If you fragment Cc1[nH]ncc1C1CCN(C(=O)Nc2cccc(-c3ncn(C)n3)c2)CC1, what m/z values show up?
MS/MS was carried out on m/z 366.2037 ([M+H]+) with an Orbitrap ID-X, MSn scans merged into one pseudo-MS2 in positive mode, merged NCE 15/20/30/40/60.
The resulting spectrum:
42.0338 | 4 [C2H4N+]
55.0542 | 15 [C4H7+]
56.0494 | 24 [C3H6N+]
57.0447 | 6 [C2H5N2+]
67.0542 | 4 [C5H7+]
83.0603 | 8 [C4H7N2+]
84.0807 | 59 [C5H10N+]
95.0603 | 31 [C5H7N2+]
121.0760 | 5 [C7H9N2+]
145.0396 | 8 [C8H5N2O+]
149.1073 | 13 [C9H13N2+]
164.0818 | 17 [C8H10N3O+]
166.1339 | 100 [C9H16N3+]
192.1132 | 46 [C10H14N3O+]
201.0772 | 73 [C10H9N4O+]
366.2034 | 84 [C19H24N7O+]
